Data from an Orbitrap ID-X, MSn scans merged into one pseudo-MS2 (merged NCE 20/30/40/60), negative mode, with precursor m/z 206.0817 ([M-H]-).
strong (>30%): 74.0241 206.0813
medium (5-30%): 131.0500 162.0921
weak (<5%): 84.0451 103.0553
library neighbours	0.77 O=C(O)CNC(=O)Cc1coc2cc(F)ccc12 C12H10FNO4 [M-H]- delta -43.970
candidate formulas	C6H14ClN5O (+1.4 ppm), C9H15F2NS (-1.7 ppm), C5H14N5O2P (+2.2 ppm), C11H13NO3 (-2.7 ppm)
formula	C11H13NO3
class	Organic acids and derivatives > Carboxylic acids and derivatives
smiles	C(=O)(CCc1ccccc1)NCC(=O)O
name	Phenylpropionylglycine
